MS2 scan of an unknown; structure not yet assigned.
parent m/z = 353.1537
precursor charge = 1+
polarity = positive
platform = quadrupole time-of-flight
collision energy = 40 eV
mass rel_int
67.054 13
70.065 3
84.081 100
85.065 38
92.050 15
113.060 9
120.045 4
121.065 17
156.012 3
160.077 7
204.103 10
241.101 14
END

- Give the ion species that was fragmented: [M+H]+
- Formula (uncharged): C17H24N2O4S
- List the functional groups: amide; sulfonamide; benzene ring; piperidine
- Any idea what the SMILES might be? O=C(Nc1cccc(S(=O)(=O)N2CCCCC2)c1)C1CCOCC1
